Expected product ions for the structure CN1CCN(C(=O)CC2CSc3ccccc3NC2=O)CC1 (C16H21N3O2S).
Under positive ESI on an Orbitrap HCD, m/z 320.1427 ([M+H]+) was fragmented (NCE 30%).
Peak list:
s above 30% of base peak: 101.1071, 220.0425 | m 5-30%: 192.0476 | w below 5%: 151.0752, 320.1422
